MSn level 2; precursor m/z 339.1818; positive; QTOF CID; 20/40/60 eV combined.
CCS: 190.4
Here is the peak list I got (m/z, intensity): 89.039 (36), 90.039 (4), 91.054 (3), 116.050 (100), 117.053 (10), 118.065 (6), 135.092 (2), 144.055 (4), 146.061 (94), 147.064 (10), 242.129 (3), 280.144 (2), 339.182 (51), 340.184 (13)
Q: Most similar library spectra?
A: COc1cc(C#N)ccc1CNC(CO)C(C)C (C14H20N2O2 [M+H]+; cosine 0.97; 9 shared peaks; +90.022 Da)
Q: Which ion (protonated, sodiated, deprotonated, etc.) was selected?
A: [M+H]+
Q: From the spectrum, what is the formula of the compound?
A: C19H22N4O2
Q: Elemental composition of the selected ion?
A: C19H23N4O2+
Q: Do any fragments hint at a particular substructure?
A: 91.054 = benzyl/tropylium
Q: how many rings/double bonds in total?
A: 11
Q: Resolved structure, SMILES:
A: COc1cc(C#N)ccc1Cn1nc(C)c(C2CCCC(=O)N2)c1C
